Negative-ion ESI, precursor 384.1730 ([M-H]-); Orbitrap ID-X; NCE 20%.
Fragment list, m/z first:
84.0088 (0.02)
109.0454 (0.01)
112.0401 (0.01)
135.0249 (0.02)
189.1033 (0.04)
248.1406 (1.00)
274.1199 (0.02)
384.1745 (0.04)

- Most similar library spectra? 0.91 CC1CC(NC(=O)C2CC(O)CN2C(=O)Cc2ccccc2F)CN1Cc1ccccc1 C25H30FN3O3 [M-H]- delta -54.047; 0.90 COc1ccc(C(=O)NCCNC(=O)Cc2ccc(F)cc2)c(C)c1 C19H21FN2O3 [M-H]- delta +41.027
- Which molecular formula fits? C21H24FN3O3
- Give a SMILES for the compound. CCc1cnccc1CNC(=O)C1CC(O)CN1C(=O)Cc1ccccc1F
